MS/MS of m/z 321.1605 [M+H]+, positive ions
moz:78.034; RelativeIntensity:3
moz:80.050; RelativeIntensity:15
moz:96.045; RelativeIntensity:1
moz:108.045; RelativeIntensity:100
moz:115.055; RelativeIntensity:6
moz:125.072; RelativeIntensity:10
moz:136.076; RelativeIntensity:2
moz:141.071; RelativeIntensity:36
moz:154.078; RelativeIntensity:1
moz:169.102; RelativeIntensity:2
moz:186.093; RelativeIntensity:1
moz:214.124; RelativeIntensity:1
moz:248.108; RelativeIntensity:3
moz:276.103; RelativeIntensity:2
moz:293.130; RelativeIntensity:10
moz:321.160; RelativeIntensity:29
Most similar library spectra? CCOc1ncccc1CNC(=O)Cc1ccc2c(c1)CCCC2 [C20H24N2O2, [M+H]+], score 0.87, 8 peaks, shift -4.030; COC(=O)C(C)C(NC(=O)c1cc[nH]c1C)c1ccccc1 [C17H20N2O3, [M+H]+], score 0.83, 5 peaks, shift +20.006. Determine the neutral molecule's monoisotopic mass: 320.1525. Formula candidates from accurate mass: C20H20N2O2 (+2.3 ppm), C18H25O3P (-2.8 ppm), C12H24N4O4S (+4.4 ppm), C18H19F3N2 (+10.0 ppm); 35 CHNOPSFCl formulas within 10 ppm. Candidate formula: C20H20N2O2. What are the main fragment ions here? 141.071 C11H9+, 108.045 C6H6NO+, 80.050 C5H6N+. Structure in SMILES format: CCOc1ncccc1CNC(=O)Cc1cccc2ccccc12. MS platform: Bruker timsTOF Pro 2. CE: stepped 20/40/60 eV. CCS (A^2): 168.5.
